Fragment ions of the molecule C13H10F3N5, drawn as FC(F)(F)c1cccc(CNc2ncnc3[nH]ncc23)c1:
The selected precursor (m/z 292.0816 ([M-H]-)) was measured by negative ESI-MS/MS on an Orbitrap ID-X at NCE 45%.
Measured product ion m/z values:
• pic 65.014 / 17
• pic 92.025 / 42
• pic 105.033 / 33
• pic 119.036 / 41 <C5H3N4->
• pic 132.031 / 33 <C5H2N5->
• pic 133.039 / 100 <C5H3N5->
• pic 145.027 / 36 <C7H4F3->
• pic 292.082 / 21 <C13H9F3N5->
